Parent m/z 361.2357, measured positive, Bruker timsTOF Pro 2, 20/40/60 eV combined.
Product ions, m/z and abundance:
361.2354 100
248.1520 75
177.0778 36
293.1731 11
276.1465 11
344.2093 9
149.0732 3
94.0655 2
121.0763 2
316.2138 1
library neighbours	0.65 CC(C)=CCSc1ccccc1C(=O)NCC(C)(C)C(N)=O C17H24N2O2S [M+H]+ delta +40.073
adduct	[M+H]+
formula	C18H28N6O2
precursor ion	C18H29N6O2+
fragments	344.2093 C18H26N5O2+, 293.1731 C13H21N6O2+, 276.1465 C13H18N5O2+, 248.1520 C12H18N5O+, 177.0778 C8H9N4O+
smiles	CC1(C(N)=O)CCN(c2nnc(C(=O)N3CCCC3)n2CCC2CC2)C1
